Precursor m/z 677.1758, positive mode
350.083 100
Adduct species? [2M+Na]+. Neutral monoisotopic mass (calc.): 327.0929. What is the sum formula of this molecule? C18H17NO3S. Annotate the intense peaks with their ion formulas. 350.083 C18H17NNaO3S+. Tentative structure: CC(c1ccccc1)S(=O)(=O)Cc1cc(-c2ccccc2)on1. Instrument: Bruker timsTOF Pro 2. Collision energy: 20 eV. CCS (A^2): 255.0.
